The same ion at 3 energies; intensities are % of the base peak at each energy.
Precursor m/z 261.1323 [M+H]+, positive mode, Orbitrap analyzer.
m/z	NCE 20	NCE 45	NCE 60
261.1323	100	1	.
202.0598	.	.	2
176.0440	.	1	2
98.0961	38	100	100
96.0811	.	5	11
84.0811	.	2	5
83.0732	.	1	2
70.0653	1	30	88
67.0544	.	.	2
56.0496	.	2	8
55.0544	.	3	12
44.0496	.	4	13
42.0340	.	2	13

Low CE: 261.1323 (C11H16F3N4+) most intense. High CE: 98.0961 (C6H12N+) most intense.
{"fragments": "98.0961 C6H12N+, 96.0811 C6H10N+, 70.0653 C4H8N+, 55.0544 C4H7+, 44.0496 C2H6N+, 42.0340 C2H4N+", "formula": "C11H15F3N4", "smiles": "c1cnc(NCC2CCCN2C)nc1C(F)(F)F"}
